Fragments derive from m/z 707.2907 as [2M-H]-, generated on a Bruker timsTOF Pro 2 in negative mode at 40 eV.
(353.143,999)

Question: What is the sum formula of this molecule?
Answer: C19H19FN4O2
